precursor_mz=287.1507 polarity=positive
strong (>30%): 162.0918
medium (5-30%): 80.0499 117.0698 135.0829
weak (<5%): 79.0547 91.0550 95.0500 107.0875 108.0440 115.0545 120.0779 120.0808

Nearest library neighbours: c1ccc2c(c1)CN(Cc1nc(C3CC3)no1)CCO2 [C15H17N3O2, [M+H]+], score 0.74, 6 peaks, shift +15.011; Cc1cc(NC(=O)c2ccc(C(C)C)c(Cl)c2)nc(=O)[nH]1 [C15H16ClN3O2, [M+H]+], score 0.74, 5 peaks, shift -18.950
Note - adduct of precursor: [M+H-H2O]+
Which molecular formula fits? C15H20N4O3
Any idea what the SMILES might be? CC(=O)Nc1ccn(C2CCN(Cc3ccc(CO)o3)C2)n1
Which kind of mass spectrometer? Bruker timsTOF Pro 2
Which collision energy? 40 eV
CCS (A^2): 161.6
